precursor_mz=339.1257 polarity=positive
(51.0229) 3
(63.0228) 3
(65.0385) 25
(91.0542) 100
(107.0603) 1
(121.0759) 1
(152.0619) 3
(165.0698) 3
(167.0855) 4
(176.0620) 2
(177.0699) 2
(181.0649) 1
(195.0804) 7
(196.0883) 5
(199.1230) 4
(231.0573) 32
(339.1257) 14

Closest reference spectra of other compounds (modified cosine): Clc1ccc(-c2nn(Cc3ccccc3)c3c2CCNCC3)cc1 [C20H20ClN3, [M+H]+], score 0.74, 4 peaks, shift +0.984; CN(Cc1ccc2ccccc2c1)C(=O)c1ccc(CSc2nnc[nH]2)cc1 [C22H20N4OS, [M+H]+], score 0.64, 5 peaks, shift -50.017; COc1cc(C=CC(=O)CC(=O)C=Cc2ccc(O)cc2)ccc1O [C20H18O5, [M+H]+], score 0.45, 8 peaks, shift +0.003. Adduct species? [M+H]+. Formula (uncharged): C20H19ClN2O. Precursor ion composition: C20H20ClN2O+. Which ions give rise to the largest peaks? 231.0573 C14H12ClO+; 195.0804 C14H11O+; 91.0542 C7H7+. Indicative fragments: 91.0542 = benzyl/tropylium. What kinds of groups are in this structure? secondary amine, benzene ring, pyridine, aryl chloride. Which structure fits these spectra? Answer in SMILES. Clc1ccc(OCc2ccccc2)c(CNCc2ccncc2)c1. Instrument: Orbitrap ID-X, MSn scans merged into one pseudo-MS2. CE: merged NCE 20/30/40/60.
